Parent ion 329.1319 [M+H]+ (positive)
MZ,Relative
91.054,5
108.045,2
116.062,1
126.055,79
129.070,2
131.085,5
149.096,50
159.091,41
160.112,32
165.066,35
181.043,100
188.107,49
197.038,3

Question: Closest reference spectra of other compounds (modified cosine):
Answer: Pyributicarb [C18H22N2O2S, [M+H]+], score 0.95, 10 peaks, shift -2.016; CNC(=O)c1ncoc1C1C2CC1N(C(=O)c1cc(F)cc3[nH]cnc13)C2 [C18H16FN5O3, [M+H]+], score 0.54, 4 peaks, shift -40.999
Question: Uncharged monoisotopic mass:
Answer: 328.1245
Question: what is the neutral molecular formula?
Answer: C18H20N2O2S
Question: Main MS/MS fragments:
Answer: 181.043 C8H9N2OS+, 149.096 C10H13O+, 131.085 C10H11+, 91.054 C7H7+
Question: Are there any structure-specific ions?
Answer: 91.054 = benzyl/tropylium
Question: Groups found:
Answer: methoxy, benzene ring, pyridine
Question: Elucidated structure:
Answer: c1(OC)cccc(N(C)C(=S)Oc2ccc3c(c2)CCCC3)n1
Question: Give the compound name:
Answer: Liranaftate
Question: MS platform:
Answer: Orbitrap ID-X
Question: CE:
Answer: NCE 30%
